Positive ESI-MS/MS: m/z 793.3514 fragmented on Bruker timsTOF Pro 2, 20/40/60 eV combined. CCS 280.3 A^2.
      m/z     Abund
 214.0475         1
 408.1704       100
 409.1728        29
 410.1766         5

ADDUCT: [2M+Na]+
FORMULA: C21H24FN3O3
RDBE: 11
SMILES: O=C(NCC1COc2ccccc2O1)N1CCC(Nc2ccc(F)cc2)CC1
